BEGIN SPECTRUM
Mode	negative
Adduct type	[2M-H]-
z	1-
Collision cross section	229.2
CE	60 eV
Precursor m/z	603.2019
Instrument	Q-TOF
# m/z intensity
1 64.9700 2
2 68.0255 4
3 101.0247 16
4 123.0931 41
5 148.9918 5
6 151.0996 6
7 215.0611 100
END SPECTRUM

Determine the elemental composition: C11H18N4O4S. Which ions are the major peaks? 215.0611 C7H11N4O2S-; 151.0996 C7H11N4-; 123.0931 C7H11N2-. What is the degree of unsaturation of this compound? 5. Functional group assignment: carboxylic acid; sulfonamide; piperidine. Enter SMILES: O=C(O)CCCS(=O)(=O)N1CCCC(n2ccnn2)C1.
